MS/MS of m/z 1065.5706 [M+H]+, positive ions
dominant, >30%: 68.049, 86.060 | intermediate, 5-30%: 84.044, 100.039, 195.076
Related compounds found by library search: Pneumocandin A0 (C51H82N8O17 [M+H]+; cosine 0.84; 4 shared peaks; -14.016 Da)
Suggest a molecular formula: C50H80N8O17
So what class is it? Carboxylic acids and derivatives / Amino acids, peptides, and analogues
Propose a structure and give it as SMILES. CCC(C)CC(C)CCCCCCCCC(=O)NC1CC(O)C(O)NC(=O)C2C(O)CCN2C(=O)C(C(O)CC(N)=O)NC(=O)C(C(O)C(O)c2ccc(O)cc2)NC(=O)C2CC(O)CN2C(=O)C(C(C)O)NC1=O
Name: Pneumocandin B0
Most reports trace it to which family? Helotiaceae
Instrument: Orbitrap ID-X
Collision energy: 60% (normalized)
